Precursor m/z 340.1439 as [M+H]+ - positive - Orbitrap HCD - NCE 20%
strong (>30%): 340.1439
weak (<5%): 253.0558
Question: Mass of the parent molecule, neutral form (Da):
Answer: 339.1372
Question: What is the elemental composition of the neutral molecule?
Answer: C22H17N3O
Question: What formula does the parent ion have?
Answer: C22H18N3O+
